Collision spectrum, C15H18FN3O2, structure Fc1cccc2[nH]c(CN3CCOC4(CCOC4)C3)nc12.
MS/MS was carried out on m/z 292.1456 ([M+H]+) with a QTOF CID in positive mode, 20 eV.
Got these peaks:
```
83.0500  54 (C5H7O+);
144.1027  25 (C7H14NO2+);
149.0517  40 (C8H6FN2+);
156.1026  999 (C8H14NO2+);
222.1041  37 (C11H13FN3O+);
292.1463  667 (C15H19FN3O2+)
```
CCS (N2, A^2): 167.0
